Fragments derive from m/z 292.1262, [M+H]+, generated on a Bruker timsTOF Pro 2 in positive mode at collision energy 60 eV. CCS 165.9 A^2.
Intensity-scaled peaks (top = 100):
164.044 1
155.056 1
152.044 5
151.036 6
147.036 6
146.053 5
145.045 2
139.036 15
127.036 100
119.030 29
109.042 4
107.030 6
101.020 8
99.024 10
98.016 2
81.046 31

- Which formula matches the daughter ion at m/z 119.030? C8H4F+
- Determine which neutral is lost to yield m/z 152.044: C6H10N3O
- What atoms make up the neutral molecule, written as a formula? C15H15F2N3O
- Top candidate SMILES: O=C(Cc1ccn[nH]1)NCC1(c2ccc(F)cc2F)CC1
